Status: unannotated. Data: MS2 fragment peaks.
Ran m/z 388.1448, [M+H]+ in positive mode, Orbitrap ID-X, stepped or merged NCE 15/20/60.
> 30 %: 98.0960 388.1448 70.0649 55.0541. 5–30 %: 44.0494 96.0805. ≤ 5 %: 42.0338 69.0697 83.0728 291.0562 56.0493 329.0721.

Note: [M+H]+ assumed; M = 388.1448 - 1.0073 = 387.1375 Da.
Taking C18H19ClFN7 from the 56 candidates at 5 ppm (+0.2 ppm error, RDBE 12).
MS2 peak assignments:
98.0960 C6H12N+, loss of C12H8ClFN6
96.0805 C6H10N+, loss of C12H10ClFN6
70.0649 C4H8N+, loss of C14H12ClFN6
55.0541 C4H7+, loss of C14H13ClFN7
44.0494 C2H6N+, loss of C16H14ClFN6
42.0338 C2H4N+, loss of C16H16ClFN6
Proposed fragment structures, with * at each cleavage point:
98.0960 *C1CCN(C)CC1
96.0805 *C1CCN(C)CC1
Pretty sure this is Falnidamol, C18H19ClFN7, SMILES CN1CCC(Nc2ncc3ncnc(Nc4ccc(F)c(Cl)c4)c3n2)CC1.
Which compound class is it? Aniline and substituted anilines
